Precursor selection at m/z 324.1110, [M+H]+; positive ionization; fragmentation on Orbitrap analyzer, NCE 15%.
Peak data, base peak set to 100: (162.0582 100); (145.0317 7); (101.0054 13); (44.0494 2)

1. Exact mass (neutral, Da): 323.1039
2. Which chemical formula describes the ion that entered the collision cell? C12H22NO7S+
3. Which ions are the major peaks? 162.0582 C6H12NO2S+; 145.0317 C6H9O2S+; 101.0054 C4H5OS+
4. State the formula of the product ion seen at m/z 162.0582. C6H12NO2S+
5. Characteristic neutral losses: C6H10O5 (an anhydrohexose) to 162.0582
6. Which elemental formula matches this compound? C12H21NO7S
7. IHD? 3
8. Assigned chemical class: Lipids and lipid-like molecules / Fatty Acyls
9. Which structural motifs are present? amide, alcohol, thioether, glycoside
10. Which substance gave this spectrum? Entadamide-a-beta-d-glucopyranoside
11. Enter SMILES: CSC=CC(=O)NCCOC1OC(CO)C(O)C(O)C1O
12. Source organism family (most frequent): Fabaceae
